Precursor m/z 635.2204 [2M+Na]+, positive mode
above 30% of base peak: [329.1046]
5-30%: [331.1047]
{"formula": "C14H18N4O2S", "precursor_ion": "C28H36N8NaO4S2+", "fragments": "329.1046 C14H18N4NaO2S+", "instrument": "Bruker timsTOF Pro 2", "collision_energy": "stepped 20/40/60 eV", "ccs": "248.2"}
